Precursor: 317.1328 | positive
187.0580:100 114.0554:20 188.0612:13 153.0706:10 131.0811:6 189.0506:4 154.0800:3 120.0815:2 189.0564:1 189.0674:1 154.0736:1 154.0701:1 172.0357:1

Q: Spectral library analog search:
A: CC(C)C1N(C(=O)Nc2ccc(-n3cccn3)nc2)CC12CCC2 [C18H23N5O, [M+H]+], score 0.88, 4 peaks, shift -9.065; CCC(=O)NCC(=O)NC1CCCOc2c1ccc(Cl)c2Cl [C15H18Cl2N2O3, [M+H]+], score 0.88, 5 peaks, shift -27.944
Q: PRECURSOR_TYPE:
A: [M+H]+
Q: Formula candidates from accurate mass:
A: C11H26Cl2N4S (0.0 ppm), C13H23ClF2O4 (+0.7 ppm), C17H20N2O2S (+3.1 ppm); 52 CHNOPSFCl formulas within 10 ppm
Q: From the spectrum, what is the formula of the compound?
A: C17H20N2O2S
Q: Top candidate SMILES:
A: CC(=O)NCCC(=O)NC(Cc1ccccc1)c1cccs1
Q: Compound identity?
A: 3-acetamido-N-[2-phenyl-1-(thiophen-2-yl)ethyl]propanamide
Q: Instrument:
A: Bruker timsTOF Pro 2
Q: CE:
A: 20 eV
Q: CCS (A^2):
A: 174.0
